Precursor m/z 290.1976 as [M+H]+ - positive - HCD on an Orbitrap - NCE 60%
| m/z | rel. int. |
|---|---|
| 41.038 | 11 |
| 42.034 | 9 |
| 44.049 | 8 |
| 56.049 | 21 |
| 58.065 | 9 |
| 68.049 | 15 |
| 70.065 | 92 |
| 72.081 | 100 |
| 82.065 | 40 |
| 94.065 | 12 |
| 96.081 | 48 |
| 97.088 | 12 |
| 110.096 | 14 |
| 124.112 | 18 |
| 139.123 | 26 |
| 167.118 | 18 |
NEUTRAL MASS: 289.1903
PRECURSOR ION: C15H24N5O+
FRAGMENTS: 96.081 C6H10N+; 72.081 C4H10N+; 70.065 C4H8N+
DIAGNOSTIC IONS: 70.065 = pyrrolinium (proline/pyrrolidine immonium)
FORMULA: C15H23N5O
RDBE: 7
GROUPS: lactam, tertiary amine, piperidine
SMILES: O=C1C(N2CCCC(Cn3ccnn3)C2)CCN1C1CC1
